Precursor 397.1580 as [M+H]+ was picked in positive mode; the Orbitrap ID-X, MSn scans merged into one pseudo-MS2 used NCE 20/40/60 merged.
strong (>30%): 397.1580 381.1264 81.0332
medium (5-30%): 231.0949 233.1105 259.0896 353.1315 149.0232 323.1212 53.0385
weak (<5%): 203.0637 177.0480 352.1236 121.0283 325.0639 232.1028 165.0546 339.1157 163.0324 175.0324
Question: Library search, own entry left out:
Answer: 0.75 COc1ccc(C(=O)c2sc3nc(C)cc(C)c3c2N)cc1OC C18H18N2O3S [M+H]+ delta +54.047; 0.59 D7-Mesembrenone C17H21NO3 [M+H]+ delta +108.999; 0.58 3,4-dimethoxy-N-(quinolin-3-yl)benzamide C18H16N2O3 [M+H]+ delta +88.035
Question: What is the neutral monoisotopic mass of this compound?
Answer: 396.1508
Question: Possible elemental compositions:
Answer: C22H24N2O3S (-0.1 ppm), C25H20F4 (+1.5 ppm), C18H28F3O2PS (+1.9 ppm), C19H31ClF2S2 (-4.2 ppm); 70 CHNOPSFCl formulas within 5 ppm
Question: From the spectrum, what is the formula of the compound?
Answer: C22H24N2O3S
Question: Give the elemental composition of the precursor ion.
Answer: C22H25N2O3S+
Question: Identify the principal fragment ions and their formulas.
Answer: 381.1264 C21H21N2O3S+; 353.1315 C20H21N2O2S+; 259.0896 C14H15N2OS+; 233.1105 C13H17N2S+; 231.0949 C13H15N2S+
Question: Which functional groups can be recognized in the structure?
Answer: ketone; methoxy; benzene ring; pyridine; thiophene
Question: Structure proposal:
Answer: CCC1CCc2nc3sc(C(=O)c4cc(OC)ccc4OC)c(N)c3cc2C1
